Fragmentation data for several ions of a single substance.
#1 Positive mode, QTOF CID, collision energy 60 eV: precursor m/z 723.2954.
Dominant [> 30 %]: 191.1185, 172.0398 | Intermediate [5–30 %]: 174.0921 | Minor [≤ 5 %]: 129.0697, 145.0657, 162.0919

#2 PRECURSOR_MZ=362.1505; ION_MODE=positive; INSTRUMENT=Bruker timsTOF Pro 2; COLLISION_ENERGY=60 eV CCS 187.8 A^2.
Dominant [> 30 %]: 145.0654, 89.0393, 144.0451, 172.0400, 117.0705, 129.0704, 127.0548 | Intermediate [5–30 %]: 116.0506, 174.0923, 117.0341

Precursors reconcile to 361.1441 from 723.2954 as [2M+H]+, 361.1432 from 362.1505 as [M+H]+.
Provide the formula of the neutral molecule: C21H19N3O3. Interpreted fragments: from the [2M+H]+ precursor, 191.1185 C11H15N2O+; 174.0921 C11H12NO+; 172.0398 C10H6NO2+. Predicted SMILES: NC(=O)C1CN(C(=O)c2c[nH]c(=O)c3ccccc23)CC1c1ccccc1.
